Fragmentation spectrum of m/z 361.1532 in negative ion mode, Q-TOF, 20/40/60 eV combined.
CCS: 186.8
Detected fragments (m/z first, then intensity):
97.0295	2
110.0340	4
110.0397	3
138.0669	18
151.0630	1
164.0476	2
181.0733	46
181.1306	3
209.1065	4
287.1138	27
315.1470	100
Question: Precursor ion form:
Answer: [M+HCOO]-
Question: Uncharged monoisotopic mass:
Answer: 316.1535
Question: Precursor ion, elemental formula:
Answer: C17H21N4O5-
Question: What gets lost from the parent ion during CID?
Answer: CH2O2 (formic acid from the adduct) to 315.1470, C3H6O2 (C3H6O2 (methyl acetate or propionic acid)) to 287.1138
Question: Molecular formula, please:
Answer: C16H20N4O3
Question: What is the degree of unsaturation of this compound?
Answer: 9
Question: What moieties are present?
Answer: amide; benzene ring
Question: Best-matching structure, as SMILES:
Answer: CCOc1ccccc1CNC(=O)C1CCc2n[nH]c(=O)n2C1
Question: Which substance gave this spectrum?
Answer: N-[(2-ethoxyphenyl)methyl]-3-oxo-2H,3H,5H,6H,7H,8H-[1,2,4]triazolo[4,3-a]pyridine-6-carboxamide
